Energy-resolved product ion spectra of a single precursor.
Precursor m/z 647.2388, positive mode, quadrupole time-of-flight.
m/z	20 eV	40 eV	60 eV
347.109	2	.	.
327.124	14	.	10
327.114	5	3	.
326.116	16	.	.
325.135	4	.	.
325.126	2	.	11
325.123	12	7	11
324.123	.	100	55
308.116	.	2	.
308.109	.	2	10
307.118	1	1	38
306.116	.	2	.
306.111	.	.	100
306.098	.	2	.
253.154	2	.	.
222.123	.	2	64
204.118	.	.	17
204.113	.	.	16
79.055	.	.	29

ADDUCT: [2M+H]+
FRAGMENTS: 306.111 C14H17ClN5O+, 204.113 C11H14N3O+, 79.055 C6H7+
FORMULA: C14H18ClN5O2
SMILES: Cc1cc(O)nc(NC2CC(Cn3cc(Cl)cn3)CC2O)n1
NAME: rac-2-{[(1R,2R)-4-[(4-chloro-1H-pyrazol-1-yl)methyl]-2-hydroxycyclopentyl]amino}-6-methylpyrimidin-4-ol
